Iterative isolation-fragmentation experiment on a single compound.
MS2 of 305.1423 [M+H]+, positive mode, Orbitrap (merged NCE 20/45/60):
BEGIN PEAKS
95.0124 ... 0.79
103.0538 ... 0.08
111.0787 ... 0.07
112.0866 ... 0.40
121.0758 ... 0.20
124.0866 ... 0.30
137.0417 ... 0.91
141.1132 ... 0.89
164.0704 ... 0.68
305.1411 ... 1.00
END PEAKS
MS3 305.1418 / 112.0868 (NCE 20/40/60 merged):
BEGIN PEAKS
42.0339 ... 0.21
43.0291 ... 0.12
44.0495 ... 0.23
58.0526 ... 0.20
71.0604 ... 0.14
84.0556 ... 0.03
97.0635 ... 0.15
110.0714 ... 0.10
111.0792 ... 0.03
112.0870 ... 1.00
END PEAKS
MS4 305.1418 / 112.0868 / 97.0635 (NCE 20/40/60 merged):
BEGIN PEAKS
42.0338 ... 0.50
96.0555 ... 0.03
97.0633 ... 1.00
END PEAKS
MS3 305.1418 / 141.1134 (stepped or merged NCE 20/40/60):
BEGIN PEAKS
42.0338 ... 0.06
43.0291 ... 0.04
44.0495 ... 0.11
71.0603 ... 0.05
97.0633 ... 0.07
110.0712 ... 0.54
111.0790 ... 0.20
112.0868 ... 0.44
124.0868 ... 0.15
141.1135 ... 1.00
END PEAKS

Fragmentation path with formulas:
C15H21N4OS+, minus C10H11NOS gives C5H10N3+, minus CH3 gives C4H7N3+
C15H21N4OS+, minus C9H8OS gives C6H13N4+
1. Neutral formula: C15H20N4OS
2. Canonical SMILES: CC(CNC(=O)C1CCCc2sccc21)c1nncn1C
